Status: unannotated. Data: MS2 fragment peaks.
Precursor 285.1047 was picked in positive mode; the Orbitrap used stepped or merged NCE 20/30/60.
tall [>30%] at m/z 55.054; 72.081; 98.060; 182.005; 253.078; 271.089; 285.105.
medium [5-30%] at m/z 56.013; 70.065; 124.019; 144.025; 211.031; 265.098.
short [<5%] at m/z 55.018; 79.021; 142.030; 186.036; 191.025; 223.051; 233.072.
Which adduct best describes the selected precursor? [M+H]+
m/z 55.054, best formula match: C4H7+
Suggest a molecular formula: C13H14F2N2O3
Number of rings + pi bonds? 7
Which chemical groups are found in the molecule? ester; methoxy; urea; benzene ring; pyrrolidine; aryl fluoride
Structure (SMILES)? c1(C(=O)OC)c(F)ccc(NC(=O)N2CCCC2)c1F
